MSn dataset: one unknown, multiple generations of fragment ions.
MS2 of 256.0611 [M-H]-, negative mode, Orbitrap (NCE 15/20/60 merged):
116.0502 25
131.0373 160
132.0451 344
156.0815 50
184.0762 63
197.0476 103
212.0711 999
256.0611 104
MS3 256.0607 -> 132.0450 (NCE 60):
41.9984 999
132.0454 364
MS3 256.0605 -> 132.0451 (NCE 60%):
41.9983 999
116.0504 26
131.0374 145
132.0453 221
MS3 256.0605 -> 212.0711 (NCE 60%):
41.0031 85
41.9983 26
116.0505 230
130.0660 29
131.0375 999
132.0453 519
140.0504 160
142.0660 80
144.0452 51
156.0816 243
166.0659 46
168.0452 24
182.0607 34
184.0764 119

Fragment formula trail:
C14H10NO4- -(C6H4O3)-> C8H6NO-
C14H10NO4- -(C6H4O3)-> C8H6NO-
C14H10NO4- -(CO2)-> C13H10NO2-
Formula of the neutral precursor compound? C14H11NO4
Top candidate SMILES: c1(C(=O)O)occc1CN1C(=O)Cc2ccccc21
Best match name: 3-[(2-oxo-2,3-dihydro-1H-indol-1-yl)methyl]furan-2-carboxylic acid
